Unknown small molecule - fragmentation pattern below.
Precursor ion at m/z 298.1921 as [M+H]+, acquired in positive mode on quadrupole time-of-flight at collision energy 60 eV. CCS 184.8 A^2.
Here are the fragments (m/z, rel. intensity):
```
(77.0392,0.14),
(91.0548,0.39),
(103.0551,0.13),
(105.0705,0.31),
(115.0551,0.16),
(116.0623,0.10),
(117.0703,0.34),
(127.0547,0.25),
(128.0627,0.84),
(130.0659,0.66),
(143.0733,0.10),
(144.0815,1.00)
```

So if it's [M+H]+, the molecule itself is 298.1921 - 1.0073 = 297.1848 Da.
The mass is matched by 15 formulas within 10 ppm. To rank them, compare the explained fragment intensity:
C18H23N3O +2.4 ppm, 100%
C11H20FN9 +7.6 ppm, 94%
C8H21F2N9O +3.7 ppm, 57%
C15H24FN3O2 -1.5 ppm, 51%
C16H28NO2P -3.2 ppm, 51%
Most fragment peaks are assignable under C18H23N3O, so it is kept (+2.4 ppm, RDBE 9).
Can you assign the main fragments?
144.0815 C10H10N+, loss of C8H14N2O
143.0733 C10H9N+, loss of C8H15N2O
130.0659 C9H8N+, loss of C9H16N2O
103.0551 C8H7+, loss of C10H17N3O
91.0548 C7H7+, loss of C11H17N3O; benzyl/tropylium
77.0392 C6H5+, loss of C12H19N3O; phenyl
Cleaved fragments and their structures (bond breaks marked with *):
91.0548 *Cc1ccc(*)cc1
77.0392 *c1ccc(*)cc1
The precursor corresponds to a C18H23N3O species with structure c1nccn1Cc1ccc(C(=O)N(CC(C)C)C2CC2)cc1.
